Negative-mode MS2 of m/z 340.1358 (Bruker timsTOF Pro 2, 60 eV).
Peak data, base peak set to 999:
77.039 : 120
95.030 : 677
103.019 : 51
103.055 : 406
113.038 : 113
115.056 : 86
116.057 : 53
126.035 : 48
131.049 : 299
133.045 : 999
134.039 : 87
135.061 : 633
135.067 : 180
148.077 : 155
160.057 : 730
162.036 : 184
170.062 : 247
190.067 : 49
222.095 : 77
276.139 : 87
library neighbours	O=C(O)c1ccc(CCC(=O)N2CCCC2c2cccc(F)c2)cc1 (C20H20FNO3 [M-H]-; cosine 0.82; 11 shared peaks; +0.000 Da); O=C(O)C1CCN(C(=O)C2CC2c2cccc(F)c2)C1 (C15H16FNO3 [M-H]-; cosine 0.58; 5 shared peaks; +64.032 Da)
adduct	[M-H]-
candidate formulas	C20H20FNO3 (+1.0 ppm), C18H17F2N5 (-6.2 ppm), C13H25FNO6P (+8.0 ppm), C17H24FNO3S (-8.8 ppm); 50 CHNOPSFCl formulas within 10 ppm
formula	C20H20FNO3
precursor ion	C20H19FNO3-
fragments	160.057 C10H7FN-, 135.061 C9H8F-, 133.045 C9H6F-, 103.055 C8H7-, 95.030 C6H4F-
name	4-{3-[2-(4-fluorophenyl)pyrrolidin-1-yl]-3-oxopropyl}benzoic acid
smiles	O=C(O)c1ccc(CCC(=O)N2CCCC2c2ccc(F)cc2)cc1
